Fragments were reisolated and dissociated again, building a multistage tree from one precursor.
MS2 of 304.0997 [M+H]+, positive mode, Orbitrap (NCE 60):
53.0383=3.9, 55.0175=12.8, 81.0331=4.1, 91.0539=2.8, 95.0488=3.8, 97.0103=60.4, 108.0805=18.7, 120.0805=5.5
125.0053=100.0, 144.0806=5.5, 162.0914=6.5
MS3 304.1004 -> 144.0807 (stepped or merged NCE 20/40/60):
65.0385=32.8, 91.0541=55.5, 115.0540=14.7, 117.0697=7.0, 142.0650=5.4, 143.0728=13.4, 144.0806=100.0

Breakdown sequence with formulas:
C16H18NO3S+ -(C6H8O3S)-> C10H10N+
FORMULA	C16H17NO3S
SMILES	Cc1ccccc1NC(=O)CCS(=O)(=O)c1ccccc1
